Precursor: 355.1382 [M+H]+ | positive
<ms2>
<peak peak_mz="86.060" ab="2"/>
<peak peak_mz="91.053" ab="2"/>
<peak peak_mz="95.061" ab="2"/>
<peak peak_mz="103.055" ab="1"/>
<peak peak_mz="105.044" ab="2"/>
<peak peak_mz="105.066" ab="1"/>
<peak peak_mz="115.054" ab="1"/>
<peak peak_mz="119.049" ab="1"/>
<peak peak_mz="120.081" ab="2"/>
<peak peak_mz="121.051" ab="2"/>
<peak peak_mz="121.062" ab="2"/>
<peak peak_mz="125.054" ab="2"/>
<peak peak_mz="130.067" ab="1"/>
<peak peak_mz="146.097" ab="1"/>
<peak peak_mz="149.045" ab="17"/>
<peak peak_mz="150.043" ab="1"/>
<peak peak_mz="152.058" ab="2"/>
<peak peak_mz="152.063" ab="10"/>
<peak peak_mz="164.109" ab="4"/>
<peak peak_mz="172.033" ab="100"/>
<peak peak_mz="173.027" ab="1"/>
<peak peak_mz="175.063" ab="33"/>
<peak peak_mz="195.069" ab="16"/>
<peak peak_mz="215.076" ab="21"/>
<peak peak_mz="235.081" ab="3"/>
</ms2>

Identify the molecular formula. C16H17F3N4O2. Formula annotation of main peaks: 235.081 C8H10F3N4O+; 149.045 C6H5N4O+. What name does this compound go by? N-[1-methyl-3-(trifluoromethyl)-1H-pyrazol-4-yl]-3-phenylmorpholine-4-carboxamide. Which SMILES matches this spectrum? Cn1cc(NC(=O)N2CCOCC2c2ccccc2)c(C(F)(F)F)n1. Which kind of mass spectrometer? Bruker timsTOF Pro 2. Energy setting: 40 eV. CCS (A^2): 174.1.
